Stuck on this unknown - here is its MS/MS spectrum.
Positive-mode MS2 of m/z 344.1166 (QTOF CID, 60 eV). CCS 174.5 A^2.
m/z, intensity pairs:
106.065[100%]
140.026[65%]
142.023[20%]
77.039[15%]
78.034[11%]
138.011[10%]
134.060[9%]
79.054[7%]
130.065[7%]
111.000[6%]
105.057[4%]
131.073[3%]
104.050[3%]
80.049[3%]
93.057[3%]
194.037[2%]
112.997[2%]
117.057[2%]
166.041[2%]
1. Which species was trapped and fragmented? [M+H]+
2. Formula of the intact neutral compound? C18H18ClN3O2
3. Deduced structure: O=C(CCc1ccncc1)NC1CCN(c2ccc(Cl)cc2)C1=O
